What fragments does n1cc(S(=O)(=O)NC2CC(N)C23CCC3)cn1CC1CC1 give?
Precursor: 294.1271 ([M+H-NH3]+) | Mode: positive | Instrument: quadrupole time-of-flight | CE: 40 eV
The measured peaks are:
78.0323 12 C5H4N+
111.0422 19
113.0272 11
119.0615 14 C7H7N2+
121.0768 100 C7H9N2+
130.9913 31 C3H3N2O2S+
135.0414 10
185.0351 19
